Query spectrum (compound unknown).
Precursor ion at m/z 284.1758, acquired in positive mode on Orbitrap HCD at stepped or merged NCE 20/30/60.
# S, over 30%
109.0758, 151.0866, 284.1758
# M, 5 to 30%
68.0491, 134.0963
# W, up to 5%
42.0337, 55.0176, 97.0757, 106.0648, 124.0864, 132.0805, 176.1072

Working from [M+H]+: M = 284.1758 - 1.0073 = 283.1685 Da.
How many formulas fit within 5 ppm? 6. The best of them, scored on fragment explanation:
C17H21N3O +0.2 ppm, 100%
C7H19F2N9O +1.6 ppm, 48%
C14H22FN3O2 -3.8 ppm, 100%
Rather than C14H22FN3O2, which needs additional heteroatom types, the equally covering C17H21N3O is selected (+0.2 ppm, RDBE 9).
Fragment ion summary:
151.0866 C8H11N2O+, loss of C9H11N
134.0963 C9H12N+, loss of C8H10N2O
109.0758 C6H9N2+, loss of C11H13NO
68.0491 C4H6N+, loss of C13H16N2O
42.0337 C2H4N+, loss of C15H18N2O
Bond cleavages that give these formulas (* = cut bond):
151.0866 *C(=O)CCc1c(C)n[nH]c1C
134.0963 *N1CC(C)c2ccccc21
109.0758 *Cc1c(C)n[nH]c1C
Output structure Cc1n[nH]c(C)c1CCC(=O)N1CC(C)c2ccccc21, formula C17H21N3O.
